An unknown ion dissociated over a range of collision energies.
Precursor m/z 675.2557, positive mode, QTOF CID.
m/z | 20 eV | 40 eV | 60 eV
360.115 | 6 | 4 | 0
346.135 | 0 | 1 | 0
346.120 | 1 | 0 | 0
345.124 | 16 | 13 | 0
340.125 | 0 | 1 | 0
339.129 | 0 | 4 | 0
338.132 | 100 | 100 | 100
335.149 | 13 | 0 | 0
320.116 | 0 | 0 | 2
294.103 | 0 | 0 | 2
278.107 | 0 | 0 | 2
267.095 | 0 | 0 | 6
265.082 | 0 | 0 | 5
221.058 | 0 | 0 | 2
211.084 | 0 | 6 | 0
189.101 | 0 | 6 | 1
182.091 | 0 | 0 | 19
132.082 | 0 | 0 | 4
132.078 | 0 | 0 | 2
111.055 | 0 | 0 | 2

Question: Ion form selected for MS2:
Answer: [2M+H]+
Question: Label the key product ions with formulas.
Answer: 182.091 C8H12N3O2+
Question: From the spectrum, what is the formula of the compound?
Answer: C16H17F2N3O3
Question: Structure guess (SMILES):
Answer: COCc1nc(O)cc(N2CCOC(c3ccc(F)c(F)c3)C2)n1
